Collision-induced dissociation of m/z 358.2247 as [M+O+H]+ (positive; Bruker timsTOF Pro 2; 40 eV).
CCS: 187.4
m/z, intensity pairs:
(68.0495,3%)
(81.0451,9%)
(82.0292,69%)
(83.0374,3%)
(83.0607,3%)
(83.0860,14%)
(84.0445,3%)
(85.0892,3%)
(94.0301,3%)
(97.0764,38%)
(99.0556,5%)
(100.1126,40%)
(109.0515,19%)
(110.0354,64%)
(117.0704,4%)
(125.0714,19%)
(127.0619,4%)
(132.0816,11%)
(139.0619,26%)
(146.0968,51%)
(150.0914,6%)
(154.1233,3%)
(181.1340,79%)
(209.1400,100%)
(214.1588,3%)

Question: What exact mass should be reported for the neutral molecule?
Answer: 341.2216
Question: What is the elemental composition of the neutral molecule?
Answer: C19H27N5O
Question: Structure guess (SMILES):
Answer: n1nc(C(=O)NC(CN2CCc3ccccc3C2)C(C)(C)C)cn1C
